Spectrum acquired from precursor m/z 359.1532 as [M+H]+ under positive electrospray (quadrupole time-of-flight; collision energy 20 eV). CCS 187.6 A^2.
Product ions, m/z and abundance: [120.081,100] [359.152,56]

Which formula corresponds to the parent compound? C20H23ClN2O2. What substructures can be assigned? amide, aniline nitrogen, benzene ring, piperidine, aryl chloride. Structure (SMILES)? CN(CC(=O)N1CCC(Oc2ccccc2Cl)CC1)c1ccccc1. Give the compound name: 1-[4-(2-chlorophenoxy)piperidin-1-yl]-2-[methyl(phenyl)amino]ethan-1-one.
